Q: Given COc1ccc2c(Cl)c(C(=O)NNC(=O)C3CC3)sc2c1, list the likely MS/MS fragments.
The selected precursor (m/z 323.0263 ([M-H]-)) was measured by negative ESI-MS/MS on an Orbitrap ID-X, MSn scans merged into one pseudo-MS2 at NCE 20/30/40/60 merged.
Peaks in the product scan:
```text
MZ 41.9982, intensity 100, assignment CNO-
MZ 81.0453, intensity 2, assignment C4H5N2-
MZ 125.0348, intensity 93, assignment C5H5N2O2-
MZ 181.9584, intensity 6, assignment C8H3ClOS-
MZ 323.0242, intensity 7, assignment C14H12ClN2O3S-
```
